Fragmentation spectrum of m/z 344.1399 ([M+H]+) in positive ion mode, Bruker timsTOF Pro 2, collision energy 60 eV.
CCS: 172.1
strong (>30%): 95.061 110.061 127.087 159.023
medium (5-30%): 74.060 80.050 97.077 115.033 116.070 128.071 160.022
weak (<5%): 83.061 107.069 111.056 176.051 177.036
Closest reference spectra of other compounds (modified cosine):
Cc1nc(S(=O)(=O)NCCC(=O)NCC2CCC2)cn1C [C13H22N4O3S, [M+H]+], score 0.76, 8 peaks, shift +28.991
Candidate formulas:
C13H21N5O4S (+3.5 ppm), C13H24F2NO5P (-9.9 ppm), C13H18FN5O5 (+10.0 ppm); 60 CHNOPSFCl formulas within 10 ppm
Determine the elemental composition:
C13H21N5O4S
Major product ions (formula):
127.087 C6H11N2O+; 110.061 C6H8NO+; 95.061 C5H7N2+
Q: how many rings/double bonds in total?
6
Molecular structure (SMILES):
CC(=O)N1CC(NC(=O)CCNS(=O)(=O)c2cn(C)c(C)n2)C1
